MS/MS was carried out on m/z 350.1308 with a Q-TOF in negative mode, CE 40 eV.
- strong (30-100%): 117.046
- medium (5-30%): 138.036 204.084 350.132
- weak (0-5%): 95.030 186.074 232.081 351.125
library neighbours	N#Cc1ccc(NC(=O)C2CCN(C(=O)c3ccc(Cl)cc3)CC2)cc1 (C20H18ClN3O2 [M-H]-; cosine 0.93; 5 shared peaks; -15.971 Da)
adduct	[M-H]-
formula	C20H18FN3O2
rdbe	13
smiles	N#Cc1ccc(NC(=O)C2CCN(C(=O)c3ccc(F)cc3)CC2)cc1
